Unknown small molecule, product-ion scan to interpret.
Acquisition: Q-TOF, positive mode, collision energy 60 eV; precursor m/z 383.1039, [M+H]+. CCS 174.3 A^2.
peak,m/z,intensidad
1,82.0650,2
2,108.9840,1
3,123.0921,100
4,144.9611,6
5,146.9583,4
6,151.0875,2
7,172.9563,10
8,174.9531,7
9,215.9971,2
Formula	C17H20Cl2N4O2
Smiles	Cc1nn(C)c(C)c1CC(=O)NCCNC(=O)c1ccc(Cl)c(Cl)c1
